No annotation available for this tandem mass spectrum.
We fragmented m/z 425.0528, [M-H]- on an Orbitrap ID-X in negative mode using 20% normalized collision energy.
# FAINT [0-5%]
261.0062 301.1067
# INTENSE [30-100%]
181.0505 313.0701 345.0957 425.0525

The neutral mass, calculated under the [M-H]- assumption, is 425.0528 + 1.0073 = 426.0601 Da.
Searched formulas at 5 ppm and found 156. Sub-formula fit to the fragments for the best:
C14H11F5N4O6 +0.5 ppm, 55%
C12H8F2N10O6 +1.0 ppm, 55%
C18H18O10S -4.7 ppm, 62%
Assigning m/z 345.0957 as C18H17O7- works for C18H18O10S; the same peak has no subformula in C14H11F5N4O6.
Most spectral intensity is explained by C18H18O10S; it sits at -4.7 ppm with RDBE 10.
Key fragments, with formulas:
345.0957 C18H17O7-, loss of sulfur trioxide (O3S)
313.0701 C17H13O6-, loss of CH4O4S
261.0062 C9H9O7S-, loss of C9H8O3
181.0505 C9H9O4-, loss of C9H8O6S
Record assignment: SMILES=COC(=O)c1cc(OS(=O)(=O)O)cc(OC)c1C(=O)c1c(O)cc(C)cc1OC; formula=C18H18O10S
Predicted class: Benzophenones
